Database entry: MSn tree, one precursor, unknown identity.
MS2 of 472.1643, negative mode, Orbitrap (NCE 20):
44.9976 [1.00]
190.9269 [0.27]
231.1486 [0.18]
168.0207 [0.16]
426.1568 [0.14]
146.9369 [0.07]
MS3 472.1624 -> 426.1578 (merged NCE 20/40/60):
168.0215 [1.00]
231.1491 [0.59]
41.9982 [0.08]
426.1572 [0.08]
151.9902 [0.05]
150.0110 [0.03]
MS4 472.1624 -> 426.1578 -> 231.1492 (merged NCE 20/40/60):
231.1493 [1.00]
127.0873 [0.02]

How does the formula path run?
C24H27ClN3O5- -(CH2O2)-> C23H25ClN3O3- -(C9H6ClNO2)-> C14H19N2O-
What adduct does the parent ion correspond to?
[M+HCOO]-
Provide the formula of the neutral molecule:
C23H26ClN3O3
Assigned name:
1-(6-CHLORO-3,4-DIHYDRO-2H-1,4-BENZOXAZINE-4-CARBONYL)-N-(1-PHENYLETHYL)PIPERIDINE-4-CARBOXAMIDE
Structural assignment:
CC(NC(=O)C1CCN(C(=O)N2CCOc3ccc(Cl)cc32)CC1)c1ccccc1
